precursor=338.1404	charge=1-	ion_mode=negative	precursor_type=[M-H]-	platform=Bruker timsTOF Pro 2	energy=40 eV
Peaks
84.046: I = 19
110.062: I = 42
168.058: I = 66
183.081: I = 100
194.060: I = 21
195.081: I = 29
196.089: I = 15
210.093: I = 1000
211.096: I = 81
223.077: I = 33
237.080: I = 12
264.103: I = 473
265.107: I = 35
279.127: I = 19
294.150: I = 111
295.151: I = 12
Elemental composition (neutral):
C20H21NO4
Name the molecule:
1-[(1-{2'-methoxy-[1,1'-biphenyl]-4-yl}ethyl)carbamoyl]cyclopropane-1-carboxylic acid
Canonical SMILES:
COc1ccccc1-c1ccc(C(C)NC(=O)C2(C(=O)O)CC2)cc1
